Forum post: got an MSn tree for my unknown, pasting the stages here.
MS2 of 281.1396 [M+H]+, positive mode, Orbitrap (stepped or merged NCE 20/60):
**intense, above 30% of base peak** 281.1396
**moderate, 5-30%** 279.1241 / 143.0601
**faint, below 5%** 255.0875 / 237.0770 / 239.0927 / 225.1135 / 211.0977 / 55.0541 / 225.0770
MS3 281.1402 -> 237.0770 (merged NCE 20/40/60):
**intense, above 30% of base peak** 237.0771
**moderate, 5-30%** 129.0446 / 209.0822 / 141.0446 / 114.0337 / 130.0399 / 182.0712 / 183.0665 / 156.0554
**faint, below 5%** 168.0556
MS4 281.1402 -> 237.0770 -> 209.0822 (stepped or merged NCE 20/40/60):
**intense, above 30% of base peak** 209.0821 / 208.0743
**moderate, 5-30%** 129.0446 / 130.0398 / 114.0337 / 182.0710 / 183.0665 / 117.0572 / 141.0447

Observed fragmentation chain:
C16H17N4O+ -(C3H8)-> C13H9N4O+ -(CO)-> C12H9N4+
Which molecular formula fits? C16H16N4O. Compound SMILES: Cc1nn2c(nc(N3CCCC3)c3ccccc32)c1C=O.
